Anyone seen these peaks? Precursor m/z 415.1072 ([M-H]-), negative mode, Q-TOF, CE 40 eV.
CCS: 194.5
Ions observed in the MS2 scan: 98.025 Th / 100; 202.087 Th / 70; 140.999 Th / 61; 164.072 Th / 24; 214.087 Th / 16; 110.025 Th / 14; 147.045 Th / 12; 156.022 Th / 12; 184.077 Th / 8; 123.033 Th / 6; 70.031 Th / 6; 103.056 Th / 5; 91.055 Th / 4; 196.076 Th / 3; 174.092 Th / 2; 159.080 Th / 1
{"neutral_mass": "416.1139", "precursor_ion": "C21H20ClN2O5-", "fragments": "214.087 C13H12NO2-; 202.087 C12H12NO2-; 184.077 C12H10NO-; 164.072 C9H10NO2-; 156.022 C7H7ClNO-; 147.045 C9H7O2-; 110.025 C5H4NO2-; 98.025 C4H4NO2-", "formula": "C21H21ClN2O5", "rdbe": "12", "groups": "carboxylic acid, amide, lactam, methoxy, benzene ring, aryl chloride", "smiles": "COc1ccc(Cl)cc1N1CC(C(=O)NC(Cc2ccccc2)C(=O)O)CC1=O"}
